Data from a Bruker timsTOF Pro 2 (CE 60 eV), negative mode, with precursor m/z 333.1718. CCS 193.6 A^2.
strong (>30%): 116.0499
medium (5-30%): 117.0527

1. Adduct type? [M-H]-
2. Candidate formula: C20H22N4O
3. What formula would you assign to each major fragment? 116.0499 C8H6N-
4. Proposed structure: CN1CCC(CNC(=O)c2cc3ccccc3[nH]2)C1c1cccnc1
